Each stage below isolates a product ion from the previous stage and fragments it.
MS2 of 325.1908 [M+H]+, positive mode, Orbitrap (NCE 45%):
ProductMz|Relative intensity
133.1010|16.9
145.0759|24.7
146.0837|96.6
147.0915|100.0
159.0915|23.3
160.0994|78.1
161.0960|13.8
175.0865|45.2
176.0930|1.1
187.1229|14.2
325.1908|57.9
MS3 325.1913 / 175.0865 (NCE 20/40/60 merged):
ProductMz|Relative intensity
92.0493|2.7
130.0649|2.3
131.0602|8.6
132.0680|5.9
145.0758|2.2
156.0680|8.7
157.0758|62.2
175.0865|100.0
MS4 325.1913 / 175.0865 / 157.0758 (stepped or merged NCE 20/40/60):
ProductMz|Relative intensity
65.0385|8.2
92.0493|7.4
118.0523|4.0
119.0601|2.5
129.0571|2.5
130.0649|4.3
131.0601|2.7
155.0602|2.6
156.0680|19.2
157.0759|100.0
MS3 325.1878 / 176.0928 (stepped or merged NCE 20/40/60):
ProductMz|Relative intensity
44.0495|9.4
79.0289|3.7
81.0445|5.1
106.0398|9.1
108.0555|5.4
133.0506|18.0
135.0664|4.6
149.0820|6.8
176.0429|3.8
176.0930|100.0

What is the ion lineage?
C20H25N2O2+, minus C10H14O gives C10H11N2O+, minus H2O gives C10H9N2+
1. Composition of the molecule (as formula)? C20H24N2O2
2. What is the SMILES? CCc1nc2ccccc2n1CC(O)COc1ccc(C)c(C)c1
